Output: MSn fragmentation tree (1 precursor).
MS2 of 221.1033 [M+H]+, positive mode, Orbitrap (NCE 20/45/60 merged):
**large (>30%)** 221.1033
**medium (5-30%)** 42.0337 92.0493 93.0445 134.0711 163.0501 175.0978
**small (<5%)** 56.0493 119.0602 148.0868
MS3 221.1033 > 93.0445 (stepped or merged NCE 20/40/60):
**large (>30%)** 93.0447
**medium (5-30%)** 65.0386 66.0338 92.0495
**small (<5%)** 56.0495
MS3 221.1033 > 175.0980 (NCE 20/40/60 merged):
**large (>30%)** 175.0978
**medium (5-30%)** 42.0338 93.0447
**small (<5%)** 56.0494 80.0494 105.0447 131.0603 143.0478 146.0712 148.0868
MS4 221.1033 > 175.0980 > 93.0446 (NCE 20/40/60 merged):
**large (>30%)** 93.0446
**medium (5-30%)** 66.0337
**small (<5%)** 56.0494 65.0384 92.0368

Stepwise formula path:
C10H13N4O2+ -(C5H8N2O2)-> C5H5N2+
C10H13N4O2+ -(CH2O2)-> C9H11N4+ -(C4H6N2)-> C5H5N2+
1. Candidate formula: C10H12N4O2
2. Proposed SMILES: Cc1nn(C)cc1-c1ccn(CC(=O)O)n1
